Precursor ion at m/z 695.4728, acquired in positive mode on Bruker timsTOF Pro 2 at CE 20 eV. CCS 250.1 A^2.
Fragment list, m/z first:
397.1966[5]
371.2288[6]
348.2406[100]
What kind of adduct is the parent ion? [2M+H]+
MolecularFormula: C18H29N5O2
Major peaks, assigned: 348.2406 C18H30N5O2+
